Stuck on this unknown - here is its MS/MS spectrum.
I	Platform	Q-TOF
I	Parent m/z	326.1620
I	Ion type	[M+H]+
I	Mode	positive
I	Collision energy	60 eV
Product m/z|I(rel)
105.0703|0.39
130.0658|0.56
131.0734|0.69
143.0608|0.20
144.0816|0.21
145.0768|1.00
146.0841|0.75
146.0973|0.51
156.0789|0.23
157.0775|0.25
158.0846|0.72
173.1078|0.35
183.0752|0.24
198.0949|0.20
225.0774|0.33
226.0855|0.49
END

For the [M+H]+ case the neutral comes to 326.1620 - 1.0073 = 325.1547 Da.
31 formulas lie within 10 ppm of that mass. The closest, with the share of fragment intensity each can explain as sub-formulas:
C14H20FN5O3 -0.9 ppm, 88%
C15H24N3O3P -2.5 ppm, 90%
C17H19N5O2 +2.6 ppm, 94%
C12H20ClN9 +5.2 ppm, 89%
C14H23N5O2S -7.8 ppm, 85%
Preferred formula C17H19N5O2 -- +2.6 ppm, RDBE 11, strongest fragment support.
What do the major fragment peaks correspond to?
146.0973 C10H12N+, loss of C7H8N4O2
144.0816 C10H10N+, loss of C7H10N4O2
131.0734 C9H9N+, loss of C8H11N4O2
130.0658 C9H8N+, loss of C8H12N4O2
105.0703 C8H9+, loss of C9H11N5O2
Fragment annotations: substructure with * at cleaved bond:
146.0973 *CCN(*)c1ccc(C)cc1C
144.0816 *CCN(*)c1ccc(C)cc1C
131.0734 *CN(*)c1ccc(C)cc1C
130.0658 *CN(*)c1ccc(C)cc1C
Best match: n1(C)c(=O)n(C)c(=O)c2c1nc1n2CCN1c1ccc(C)cc1C [C17H19N5O2]
